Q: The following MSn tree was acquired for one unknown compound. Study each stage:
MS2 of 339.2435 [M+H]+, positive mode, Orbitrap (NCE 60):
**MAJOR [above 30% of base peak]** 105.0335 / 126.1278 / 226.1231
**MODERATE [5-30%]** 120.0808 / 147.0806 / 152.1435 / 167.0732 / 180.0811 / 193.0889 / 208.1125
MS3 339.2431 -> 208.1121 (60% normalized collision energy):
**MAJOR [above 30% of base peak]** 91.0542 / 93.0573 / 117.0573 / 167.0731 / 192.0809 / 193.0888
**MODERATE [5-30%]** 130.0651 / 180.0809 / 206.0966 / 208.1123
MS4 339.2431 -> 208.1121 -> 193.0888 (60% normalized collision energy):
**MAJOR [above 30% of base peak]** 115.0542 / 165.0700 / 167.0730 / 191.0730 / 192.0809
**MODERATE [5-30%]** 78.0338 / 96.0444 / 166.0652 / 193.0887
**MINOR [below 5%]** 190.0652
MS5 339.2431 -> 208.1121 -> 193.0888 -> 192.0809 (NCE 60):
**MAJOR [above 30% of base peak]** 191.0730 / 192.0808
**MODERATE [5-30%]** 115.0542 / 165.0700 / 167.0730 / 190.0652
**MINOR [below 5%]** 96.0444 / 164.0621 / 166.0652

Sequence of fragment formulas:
C22H31N2O+ -(C7H17NO)-> C15H14N+ -(CH3)-> C14H11N+ -(H)-> C14H10N+
formula: C22H30N2O
smiles: c1ccc(C(O)(CCCN2C(C)CCCC2C)c2ccccc2)nc1
name: Pirmenol
